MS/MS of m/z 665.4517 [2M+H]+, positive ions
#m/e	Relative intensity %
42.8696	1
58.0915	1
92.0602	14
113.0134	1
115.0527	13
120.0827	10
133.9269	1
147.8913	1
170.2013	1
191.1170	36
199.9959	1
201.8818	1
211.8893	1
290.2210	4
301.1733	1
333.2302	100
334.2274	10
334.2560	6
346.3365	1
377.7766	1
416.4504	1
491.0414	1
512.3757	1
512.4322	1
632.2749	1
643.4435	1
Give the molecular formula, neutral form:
C18H28N4O2
Exercise: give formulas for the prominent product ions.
333.2302 C18H29N4O2+, 290.2210 C17H28N3O+, 191.1170 C11H15N2O+, 120.0827 C8H10N+, 115.0527 C9H7+, 92.0602 C7H8+
What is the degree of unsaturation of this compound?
7
Structure, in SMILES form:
CC(NC(N)=O)C(=O)NCc1ccc(CN2CCCCCC2)cc1
Which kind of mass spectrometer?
Bruker timsTOF Pro 2
Which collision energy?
20/40/60 eV combined
CCS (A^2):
254.3
